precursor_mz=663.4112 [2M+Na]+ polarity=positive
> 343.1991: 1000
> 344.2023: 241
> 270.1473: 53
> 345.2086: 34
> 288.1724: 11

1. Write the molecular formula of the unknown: C18H28N2O3
2. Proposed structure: CNC(=O)CC1(O)CCCN(CCOc2cc(C)ccc2C)C1
3. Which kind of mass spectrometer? Bruker timsTOF Pro 2
4. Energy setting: 20/40/60 eV combined
5. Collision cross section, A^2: 247.5
